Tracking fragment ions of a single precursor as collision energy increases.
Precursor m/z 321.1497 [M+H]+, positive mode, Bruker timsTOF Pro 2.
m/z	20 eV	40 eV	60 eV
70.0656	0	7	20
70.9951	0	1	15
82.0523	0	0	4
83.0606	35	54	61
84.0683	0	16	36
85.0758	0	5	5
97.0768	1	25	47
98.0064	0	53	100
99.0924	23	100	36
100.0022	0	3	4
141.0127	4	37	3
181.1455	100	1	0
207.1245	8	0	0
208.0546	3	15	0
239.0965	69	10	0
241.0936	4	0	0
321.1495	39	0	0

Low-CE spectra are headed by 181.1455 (C9H17N4+); high-CE spectra are headed by 98.0064 (C4H4NS+).
{"formula": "C14H20N6OS", "smiles": "CN1CCN(C(=O)NCc2cscn2)CC1c1nccn1C", "name": "4-methyl-3-(1-methyl-1H-imidazol-2-yl)-N-[(1,3-thiazol-4-yl)methyl]piperazine-1-carboxamide"}
